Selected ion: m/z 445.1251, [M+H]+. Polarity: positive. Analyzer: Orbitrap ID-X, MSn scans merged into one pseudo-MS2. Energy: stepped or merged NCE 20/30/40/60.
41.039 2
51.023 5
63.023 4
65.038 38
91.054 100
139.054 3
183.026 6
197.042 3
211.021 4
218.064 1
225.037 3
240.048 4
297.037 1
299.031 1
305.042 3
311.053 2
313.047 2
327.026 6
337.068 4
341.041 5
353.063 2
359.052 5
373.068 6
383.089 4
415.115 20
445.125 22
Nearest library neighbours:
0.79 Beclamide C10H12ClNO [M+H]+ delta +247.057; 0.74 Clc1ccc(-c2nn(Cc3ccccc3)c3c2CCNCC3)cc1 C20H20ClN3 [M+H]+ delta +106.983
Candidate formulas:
C22H24N2O4S2 (+0.2 ppm), C18H20F3N4O4P (+0.9 ppm), C22H19ClF2N4O2 (+3.1 ppm); 155 CHNOPSFCl formulas within 5 ppm
Candidate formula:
C22H24N2O4S2
Which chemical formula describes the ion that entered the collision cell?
C22H25N2O4S2+
Main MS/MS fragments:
415.115 C21H23N2O3S2+; 373.068 C18H17N2O3S2+; 327.026 C16H11N2O2S2+; 91.054 C7H7+; 65.038 C5H5+
Propose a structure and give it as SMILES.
CCC1(C)Cc2c(sc3nc(SCC(=O)OC)n(Cc4ccccc4)c(=O)c23)CO1
